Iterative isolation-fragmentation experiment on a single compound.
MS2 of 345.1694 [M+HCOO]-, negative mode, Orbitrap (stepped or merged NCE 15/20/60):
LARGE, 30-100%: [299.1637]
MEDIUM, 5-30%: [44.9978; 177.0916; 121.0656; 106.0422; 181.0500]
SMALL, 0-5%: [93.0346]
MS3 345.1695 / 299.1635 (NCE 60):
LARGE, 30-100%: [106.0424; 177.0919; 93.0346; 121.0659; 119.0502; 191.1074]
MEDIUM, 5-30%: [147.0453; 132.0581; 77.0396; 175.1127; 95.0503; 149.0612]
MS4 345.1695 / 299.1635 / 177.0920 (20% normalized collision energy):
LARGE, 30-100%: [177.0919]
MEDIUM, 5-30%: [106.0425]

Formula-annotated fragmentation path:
C20H25O5-, minus CH2O2 gives C19H23O3-, minus C8H10O gives C11H13O2-
FORMULA: C19H24O3
SMILES: Oc1ccc(CCCCC(O)CCc2ccc(O)cc2)cc1
NAME: (+)-Centrolobol
